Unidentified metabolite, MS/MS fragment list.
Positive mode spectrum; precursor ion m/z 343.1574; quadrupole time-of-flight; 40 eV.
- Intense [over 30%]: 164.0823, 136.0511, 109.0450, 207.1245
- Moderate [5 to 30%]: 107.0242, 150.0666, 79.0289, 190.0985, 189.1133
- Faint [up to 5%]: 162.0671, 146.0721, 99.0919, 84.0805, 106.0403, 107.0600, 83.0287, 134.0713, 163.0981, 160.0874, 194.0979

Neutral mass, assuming [M+H]+: 343.1574 - 1.0073 = 342.1501 Da.
56 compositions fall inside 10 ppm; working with C18H19FN4O2 (+2.7 ppm; RDBE 11).
Diagnostic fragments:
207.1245 C10H15N4O+, loss of C8H5FO
189.1133 C10H13N4+, loss of C8H7FO2
164.0823 C8H10N3O+, loss of C10H10FNO
150.0666 C7H8N3O+, loss of C11H12FNO
136.0511 C6H6N3O+, loss of C12H14FNO
109.0450 C7H6F+, loss of C11H14N4O2; fluorobenzyl
107.0242 C5H3N2O+, loss of C13H17FN2O
99.0919 C5H11N2+, loss of C13H9FN2O2
79.0289 C4H3N2+, loss of C14H17FN2O2
Rough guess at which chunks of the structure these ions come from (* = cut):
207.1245 *N1CCCN(C(=O)c2cnccn2)CC1
109.0450 *Cc1cccc(F)c1
107.0242 *C(=O)c1cnccn1
99.0919 *N1CCCN(*)CC1
Our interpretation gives 2-(3-fluorophenyl)-1-[4-(pyrazine-2-carbonyl)-1,4-diazepan-1-yl]ethan-1-one (C18H19FN4O2): O=C(Cc1cccc(F)c1)N1CCCN(C(=O)c2cnccn2)CC1
